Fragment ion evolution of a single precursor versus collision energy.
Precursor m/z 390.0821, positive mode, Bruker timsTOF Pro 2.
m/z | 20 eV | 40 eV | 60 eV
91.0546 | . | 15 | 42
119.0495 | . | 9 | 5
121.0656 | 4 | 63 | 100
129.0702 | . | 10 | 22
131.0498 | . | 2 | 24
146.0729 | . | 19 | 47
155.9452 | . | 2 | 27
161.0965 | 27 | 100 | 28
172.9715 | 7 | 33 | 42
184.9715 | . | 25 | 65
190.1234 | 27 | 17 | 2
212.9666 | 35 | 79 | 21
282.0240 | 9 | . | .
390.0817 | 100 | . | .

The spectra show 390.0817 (C18H21BrN3O2+) as the strongest signal at low energy, with 121.0656 (C8H9O+) taking its place at high energy.
- How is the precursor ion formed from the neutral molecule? [M+H]+
- Molecular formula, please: C18H20BrN3O2
- Can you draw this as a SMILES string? COc1ccc(C2CCCN2CC(=O)Nc2ccc(Br)cn2)cc1
